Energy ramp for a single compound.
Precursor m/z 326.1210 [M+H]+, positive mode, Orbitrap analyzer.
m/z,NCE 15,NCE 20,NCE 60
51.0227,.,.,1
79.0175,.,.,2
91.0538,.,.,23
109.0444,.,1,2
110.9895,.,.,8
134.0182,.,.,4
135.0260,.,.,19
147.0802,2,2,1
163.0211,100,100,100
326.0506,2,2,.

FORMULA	C19H19NO2S
SMILES	O=C(CCCc1ccccc1)NCc1ccc(-c2ccsc2)o1
